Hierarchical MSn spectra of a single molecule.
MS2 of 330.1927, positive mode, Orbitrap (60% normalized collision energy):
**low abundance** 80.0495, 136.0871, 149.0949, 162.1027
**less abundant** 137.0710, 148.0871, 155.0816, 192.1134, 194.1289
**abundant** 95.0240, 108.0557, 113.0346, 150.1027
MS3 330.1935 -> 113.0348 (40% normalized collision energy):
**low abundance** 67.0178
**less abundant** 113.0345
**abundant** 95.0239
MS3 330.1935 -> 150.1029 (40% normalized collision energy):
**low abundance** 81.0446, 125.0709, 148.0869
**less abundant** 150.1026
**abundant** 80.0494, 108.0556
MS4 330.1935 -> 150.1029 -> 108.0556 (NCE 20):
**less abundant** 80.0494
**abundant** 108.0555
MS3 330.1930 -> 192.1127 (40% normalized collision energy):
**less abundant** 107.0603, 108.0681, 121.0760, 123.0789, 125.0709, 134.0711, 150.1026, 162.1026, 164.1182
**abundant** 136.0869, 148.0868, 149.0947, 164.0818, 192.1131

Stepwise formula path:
C17H24N5O2+ -(C9H12N2O2)-> C8H12N3+ -(C3H6)-> C5H6N3+
C17H24N5O2+ -(C7H10N2O)-> C10H14N3O+
1. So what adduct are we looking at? [M+H]+
2. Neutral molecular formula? C17H23N5O2
3. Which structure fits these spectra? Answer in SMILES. CC(C)n1ccc(C(=O)N(C)c2ccc(N3CCOCC3)nc2)n1
